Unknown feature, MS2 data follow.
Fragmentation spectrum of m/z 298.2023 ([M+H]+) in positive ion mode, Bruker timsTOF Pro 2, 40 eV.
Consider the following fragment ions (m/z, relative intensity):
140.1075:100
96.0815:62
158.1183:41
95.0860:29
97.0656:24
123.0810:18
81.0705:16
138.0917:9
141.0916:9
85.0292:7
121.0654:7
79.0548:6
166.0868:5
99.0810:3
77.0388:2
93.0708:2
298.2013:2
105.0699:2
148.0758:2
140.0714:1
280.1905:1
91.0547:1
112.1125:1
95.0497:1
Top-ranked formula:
C16H27NO4
Structure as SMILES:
O=C(CCC1CCCCO1)N1CCCC(CCC(=O)O)C1
